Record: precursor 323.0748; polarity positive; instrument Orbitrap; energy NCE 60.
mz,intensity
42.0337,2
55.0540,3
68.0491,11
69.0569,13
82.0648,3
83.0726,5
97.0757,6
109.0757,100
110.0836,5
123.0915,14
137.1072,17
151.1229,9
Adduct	[M+H]+
Formula	C15H19BrN2O
Smiles	Cc1n[nH]c(C)c1CCCCOc1ccc(Br)cc1
